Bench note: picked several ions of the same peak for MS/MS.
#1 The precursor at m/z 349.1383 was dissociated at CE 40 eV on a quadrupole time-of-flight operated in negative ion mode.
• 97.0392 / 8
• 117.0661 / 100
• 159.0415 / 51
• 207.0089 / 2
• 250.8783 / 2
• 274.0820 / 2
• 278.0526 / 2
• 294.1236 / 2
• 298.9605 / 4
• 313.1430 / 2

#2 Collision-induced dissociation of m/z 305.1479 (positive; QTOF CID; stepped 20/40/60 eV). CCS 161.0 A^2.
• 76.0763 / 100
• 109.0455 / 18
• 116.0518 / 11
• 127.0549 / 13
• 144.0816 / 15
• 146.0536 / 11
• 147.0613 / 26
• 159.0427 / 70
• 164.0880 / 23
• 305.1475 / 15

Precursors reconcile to 304.1401 from 349.1383 as [M+HCOO]-; 304.1406 from 305.1479 as [M+H]+.
{"formula": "C14H19F3N2O2", "fragments": "from the [M+H]+ precursor, 159.0427 C8H6F3+; 76.0763 C3H10NO+", "smiles": "CC(CO)NC(=O)NC(C)Cc1ccccc1C(F)(F)F"}
